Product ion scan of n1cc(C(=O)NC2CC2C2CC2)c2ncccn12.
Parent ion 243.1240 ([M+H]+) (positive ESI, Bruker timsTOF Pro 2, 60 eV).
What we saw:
m/z 79.029 Th / 14; 91.029 Th / 62; 118.040 Th / 94 "C6H4N3+"; 146.036 Th / 100 "C7H4N3O+"
